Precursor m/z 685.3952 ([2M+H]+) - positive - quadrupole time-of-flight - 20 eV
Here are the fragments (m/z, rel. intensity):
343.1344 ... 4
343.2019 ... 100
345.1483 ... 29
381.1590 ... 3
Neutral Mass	342.1943
Formula	C20H26N2O3
